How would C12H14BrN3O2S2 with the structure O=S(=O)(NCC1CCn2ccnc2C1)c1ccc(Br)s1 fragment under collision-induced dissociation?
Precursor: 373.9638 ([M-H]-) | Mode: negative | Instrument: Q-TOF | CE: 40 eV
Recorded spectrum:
Large [>30%] at m/z 294.038 [C12H12N3O2S2-] / 94.982 [C4HNS-] / 80.979 [C4HS-] / 78.918 [Br-].
Medium [5-30%] at m/z 373.968 [C12H13BrN3O2S2-] / 203.064 / 160.907 [C4H2BrS-] / 159.952.
Small [<5%] at m/z 134.036.
Collision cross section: 251.5
